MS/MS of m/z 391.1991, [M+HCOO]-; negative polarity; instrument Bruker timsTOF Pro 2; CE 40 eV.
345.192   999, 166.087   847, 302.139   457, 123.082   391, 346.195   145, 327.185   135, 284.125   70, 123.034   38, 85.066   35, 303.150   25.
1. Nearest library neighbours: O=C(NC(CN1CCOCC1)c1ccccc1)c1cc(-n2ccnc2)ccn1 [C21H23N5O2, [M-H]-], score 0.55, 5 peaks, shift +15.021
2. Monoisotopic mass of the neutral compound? 346.2005
3. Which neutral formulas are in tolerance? C18H26N4O3 (+1.2 ppm), C11H23FN10O2 (+5.6 ppm), C14H22N10O (+8.9 ppm); 28 CHNOPSFCl formulas within 10 ppm
4. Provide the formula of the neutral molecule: C18H26N4O3
5. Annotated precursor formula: C19H27N4O5-
6. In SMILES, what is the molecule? Cn1cnnc1C1CC(O)C(CNC(=O)c2cc(C(C)C)oc2C)C1
